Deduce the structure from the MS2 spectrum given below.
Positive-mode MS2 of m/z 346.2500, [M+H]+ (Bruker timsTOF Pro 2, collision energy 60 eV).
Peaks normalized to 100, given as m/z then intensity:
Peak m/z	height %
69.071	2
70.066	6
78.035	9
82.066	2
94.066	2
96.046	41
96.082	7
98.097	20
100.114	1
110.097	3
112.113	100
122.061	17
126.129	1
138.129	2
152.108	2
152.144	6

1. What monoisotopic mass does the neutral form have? 345.2416
2. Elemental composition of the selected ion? C20H32N3O2+
3. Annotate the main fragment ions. 122.061 C7H8NO+; 112.113 C7H14N+; 98.097 C6H12N+; 96.046 C5H6NO+; 78.035 C5H4N+
4. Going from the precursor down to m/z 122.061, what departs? C13H24N2O
5. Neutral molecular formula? C20H31N3O2
6. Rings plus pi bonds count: 7
7. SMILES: CC1CCN(CC2CCCN(C(=O)C(C)Oc3cccnc3)C2)CC1
